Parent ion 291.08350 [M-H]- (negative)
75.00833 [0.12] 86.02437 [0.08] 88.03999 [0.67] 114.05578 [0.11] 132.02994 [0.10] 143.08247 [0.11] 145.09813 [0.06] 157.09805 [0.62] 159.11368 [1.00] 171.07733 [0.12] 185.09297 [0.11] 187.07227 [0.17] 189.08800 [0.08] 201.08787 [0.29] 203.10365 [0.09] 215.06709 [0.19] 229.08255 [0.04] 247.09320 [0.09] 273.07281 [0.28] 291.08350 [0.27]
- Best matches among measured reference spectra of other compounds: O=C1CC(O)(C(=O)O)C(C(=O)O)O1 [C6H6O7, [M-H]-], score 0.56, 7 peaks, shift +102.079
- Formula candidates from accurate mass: C10H16N2O8 (+0.4 ppm), C10H15F2N4O2P (+2.4 ppm), C11H14F6O2 (+3.3 ppm), C9H20ClF2N2O2P (-3.8 ppm); 23 CHNOPSFCl formulas within 5 ppm
- Based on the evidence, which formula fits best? C10H16N2O8
- What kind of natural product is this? Amino acids and Peptides; Small peptides
- Substructure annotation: carboxylic acid, tertiary amine
- Which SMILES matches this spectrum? O=C(O)CN(CCN(CC(=O)O)CC(=O)O)CC(=O)O
- Known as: EDTA
- What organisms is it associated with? Perilla frutescens, Microcystis aeruginosa
- Instrument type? Orbitrap ID-X
- CE: NCE 30
